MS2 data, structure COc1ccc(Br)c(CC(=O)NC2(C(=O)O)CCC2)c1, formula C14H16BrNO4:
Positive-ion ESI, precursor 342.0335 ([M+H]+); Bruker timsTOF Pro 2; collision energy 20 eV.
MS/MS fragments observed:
70.066	140	C4H8N+
116.071	510	C5H10NO2+
198.976	999	C8H8BrO+
296.029	607	C13H15BrNO2+
324.023	47	C14H15BrNO3+
342.034	71	C14H17BrNO4+
CCS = 164.4
